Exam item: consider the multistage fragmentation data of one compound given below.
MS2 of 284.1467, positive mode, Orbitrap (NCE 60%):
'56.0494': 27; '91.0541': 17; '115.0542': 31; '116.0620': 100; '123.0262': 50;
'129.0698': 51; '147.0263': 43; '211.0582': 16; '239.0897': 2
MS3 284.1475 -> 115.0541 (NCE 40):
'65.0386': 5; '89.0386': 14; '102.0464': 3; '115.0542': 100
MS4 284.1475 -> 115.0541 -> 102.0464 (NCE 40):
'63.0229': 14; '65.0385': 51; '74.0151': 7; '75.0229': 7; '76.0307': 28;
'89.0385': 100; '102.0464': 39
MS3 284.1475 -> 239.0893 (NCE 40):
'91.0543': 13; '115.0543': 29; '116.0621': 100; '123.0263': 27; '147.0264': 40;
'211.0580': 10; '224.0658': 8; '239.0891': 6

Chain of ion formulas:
C18H22NS+ -(C9H15NS)-> C9H7+ -(CH)-> C8H6+
C18H22NS+ -(C2H7N)-> C16H15S+
Adduct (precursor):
[M+H]+
Identify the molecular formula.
C18H21NS
Any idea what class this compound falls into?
Phenylpiperidines
Which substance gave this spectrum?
Tedatioxetine
Structure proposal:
Cc1ccc(Sc2ccccc2C2CCNCC2)cc1
